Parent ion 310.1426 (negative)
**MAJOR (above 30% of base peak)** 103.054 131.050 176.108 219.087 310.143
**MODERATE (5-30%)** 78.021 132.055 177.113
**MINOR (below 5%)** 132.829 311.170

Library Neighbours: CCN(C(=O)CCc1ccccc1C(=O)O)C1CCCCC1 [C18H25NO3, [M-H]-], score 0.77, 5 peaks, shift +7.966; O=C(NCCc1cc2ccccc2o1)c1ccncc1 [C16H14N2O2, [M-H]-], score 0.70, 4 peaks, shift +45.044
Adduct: [M-H]-
Neutral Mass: 311.1495
Formula: C15H17N7O
Fragments: 176.108 C11H14NO-, 131.050 C9H7O-, 103.054 C8H7-
Smiles: CN(C)C(=O)C(Cc1ccccc1)Nc1ccc2nnnn2n1
Instrument: Bruker timsTOF Pro 2
Collision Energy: 20/40/60 eV combined
Ccs: 183.9
